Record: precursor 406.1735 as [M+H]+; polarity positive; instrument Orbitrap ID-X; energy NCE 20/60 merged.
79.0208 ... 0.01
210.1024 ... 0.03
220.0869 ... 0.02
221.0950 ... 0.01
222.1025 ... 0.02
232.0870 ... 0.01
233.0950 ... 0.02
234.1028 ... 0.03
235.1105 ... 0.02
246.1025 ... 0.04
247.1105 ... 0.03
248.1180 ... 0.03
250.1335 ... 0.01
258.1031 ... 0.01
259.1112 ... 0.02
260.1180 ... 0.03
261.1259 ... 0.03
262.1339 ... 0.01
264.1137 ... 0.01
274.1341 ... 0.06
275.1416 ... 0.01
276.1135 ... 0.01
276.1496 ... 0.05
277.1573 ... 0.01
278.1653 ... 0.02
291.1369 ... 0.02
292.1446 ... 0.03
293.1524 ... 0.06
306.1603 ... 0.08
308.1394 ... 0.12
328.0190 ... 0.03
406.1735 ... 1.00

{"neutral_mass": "405.1664", "formula": "C21H22F3N3O2", "fragments": "308.1394 C18H18N3O2+; 306.1603 C19H20N3O+; 276.1496 C18H18N3+; 274.1341 C18H16N3+; 260.1180 C17H14N3+; 248.1180 C16H14N3+; 246.1025 C16H12N3+; 234.1028 C15H12N3+", "smiles": "COc1ccc(-c2c(C#N)c(N)nc3c2CCCCC3)cc1COCC(F)(F)F"}
